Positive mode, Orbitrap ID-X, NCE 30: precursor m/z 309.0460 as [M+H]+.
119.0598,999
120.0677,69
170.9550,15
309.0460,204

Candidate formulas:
C14H13ClN2O2S (+0.3 ppm), C22H9Cl (-1.8 ppm), C11H17Cl2F3S (+2.3 ppm), C9H13ClF4N2OS (+4.5 ppm); 43 CHNOPSFCl formulas within 5 ppm
Formula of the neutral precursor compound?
C14H13ClN2O2S
Main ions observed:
120.0677 C7H8N2+; 119.0598 C7H7N2+
What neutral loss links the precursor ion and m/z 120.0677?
C7H6ClO2S
Any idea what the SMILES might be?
Cc1ccc(Cl)cc1S(=O)(=O)N1Cc2cccnc2C1
